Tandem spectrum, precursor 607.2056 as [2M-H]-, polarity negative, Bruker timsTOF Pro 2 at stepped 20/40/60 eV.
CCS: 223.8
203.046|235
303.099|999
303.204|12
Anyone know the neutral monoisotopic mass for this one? 304.1059
State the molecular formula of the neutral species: C15H16N2O5
Identify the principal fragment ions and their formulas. 303.099 C15H15N2O5-; 203.046 C10H7N2O3-
Give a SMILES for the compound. CN1C(=O)c2ccc(C(=O)NCC(C)(C)C(=O)O)cc2C1=O
